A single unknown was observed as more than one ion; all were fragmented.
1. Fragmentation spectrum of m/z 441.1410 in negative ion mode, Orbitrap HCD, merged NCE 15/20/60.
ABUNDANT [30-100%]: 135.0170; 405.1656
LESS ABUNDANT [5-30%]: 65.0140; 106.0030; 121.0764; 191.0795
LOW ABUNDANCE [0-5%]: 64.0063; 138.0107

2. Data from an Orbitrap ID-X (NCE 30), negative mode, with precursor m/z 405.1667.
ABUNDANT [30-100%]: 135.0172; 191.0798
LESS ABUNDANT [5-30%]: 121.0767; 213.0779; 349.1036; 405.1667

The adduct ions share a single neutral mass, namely 406.1716 from 441.1410 as [M+Cl]-; 406.1740 from 405.1667 as [M-H]-.
From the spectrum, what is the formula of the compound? C19H21F3N6O
Peak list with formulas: from the [M+Cl]- precursor, 405.1656 C19H20F3N6O-; 191.0795 C8H10F3N2-; 135.0170 C4H2F3N2-; 121.0764 C7H9N2-
Structural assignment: Cc1cc(C)n(-c2ccc(NC(=O)c3cnn(C(C)(C)C)c3C(F)(F)F)cn2)n1
